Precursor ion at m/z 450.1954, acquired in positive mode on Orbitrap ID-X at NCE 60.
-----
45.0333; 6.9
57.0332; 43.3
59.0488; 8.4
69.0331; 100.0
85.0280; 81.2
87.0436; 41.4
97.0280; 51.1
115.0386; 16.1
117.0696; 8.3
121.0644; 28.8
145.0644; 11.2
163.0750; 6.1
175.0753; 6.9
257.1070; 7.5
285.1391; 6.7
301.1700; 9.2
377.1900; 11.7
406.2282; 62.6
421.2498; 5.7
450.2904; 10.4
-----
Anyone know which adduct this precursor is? [M+NH4]+. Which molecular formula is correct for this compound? C19H28O11. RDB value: 6. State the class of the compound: Organic oxygen compounds > Organooxygen compounds > Carbohydrates and carbohydrate conjugates. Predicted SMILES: OCC1(O)COC(OCC2OC(OCCc3ccc(O)cc3)C(O)C(O)C2O)C1O. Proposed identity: Osmanthuside H.
